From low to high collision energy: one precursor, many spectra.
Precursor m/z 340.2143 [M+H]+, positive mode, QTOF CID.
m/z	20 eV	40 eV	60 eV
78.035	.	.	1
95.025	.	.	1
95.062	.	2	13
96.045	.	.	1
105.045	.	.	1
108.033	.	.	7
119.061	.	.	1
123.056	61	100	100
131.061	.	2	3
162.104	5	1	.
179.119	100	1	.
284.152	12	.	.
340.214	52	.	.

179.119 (C10H15N2O+) rules the low-energy spectrum, and 123.056 (C6H7N2O+) rules the high-energy one.
- Provide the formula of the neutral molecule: C19H25N5O
- Structure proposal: CCc1c(C(=O)N(C)Cc2nc3ccccc3[nH]2)cnn1C(C)(C)C
